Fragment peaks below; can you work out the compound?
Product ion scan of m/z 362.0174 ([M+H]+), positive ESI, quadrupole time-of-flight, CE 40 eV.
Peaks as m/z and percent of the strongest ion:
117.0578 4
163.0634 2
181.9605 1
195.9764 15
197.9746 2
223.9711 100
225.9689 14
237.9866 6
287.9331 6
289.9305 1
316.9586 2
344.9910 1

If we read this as [M+H]+, the neutral should be 362.0174 - 1.0073 = 361.0101 Da.
The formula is C12H16BrN3O3S (+1.5 ppm, RDBE 6).
Fragment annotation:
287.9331 C9H7BrNO3S+, loss of C3H10N2
223.9711 C9H7BrNO+, loss of C3H10N2O2S
195.9764 C8H7BrN+, loss of C4H10N2O3S
117.0578 C8H7N+, loss of C4H10BrN2O3S
Fragment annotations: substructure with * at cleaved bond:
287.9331 *S(=O)(=O)c1cc2c(cc1Br)CCC(=O)N2
223.9711 *c1cc2c(cc1Br)CCC(=O)N2
What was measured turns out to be NCCCNS(=O)(=O)c1cc2c(cc1Br)CCC(=O)N2, i.e. C12H16BrN3O3S.
